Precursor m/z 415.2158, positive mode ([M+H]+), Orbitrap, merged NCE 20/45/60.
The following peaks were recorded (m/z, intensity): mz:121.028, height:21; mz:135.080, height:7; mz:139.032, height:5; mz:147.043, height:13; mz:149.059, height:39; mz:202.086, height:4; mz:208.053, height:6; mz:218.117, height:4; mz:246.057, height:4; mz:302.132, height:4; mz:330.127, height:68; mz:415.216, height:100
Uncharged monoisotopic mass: 414.2089. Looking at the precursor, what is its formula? C22H31N4O2S+. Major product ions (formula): 330.127 C17H20N3O2S+, 208.053 C9H10N3OS+, 149.059 C9H9O2+, 147.043 C9H7O2+, 121.028 C7H5O2+. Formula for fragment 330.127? C17H20N3O2S+. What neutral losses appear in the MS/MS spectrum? C5H11N (piperidine) to 330.127. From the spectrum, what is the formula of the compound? C22H30N4O2S. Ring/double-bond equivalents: 10. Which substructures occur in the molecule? amide, tertiary amine, aniline nitrogen, benzene ring, piperidine, piperazine, thiazole. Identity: 1-(4-ETHOXYBENZOYL)-4-{4-[(PIPERIDIN-1-YL)METHYL]-1,3-THIAZOL-2-YL}PIPERAZINE. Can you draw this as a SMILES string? CCOc1ccc(C(=O)N2CCN(c3nc(CN4CCCCC4)cs3)CC2)cc1.
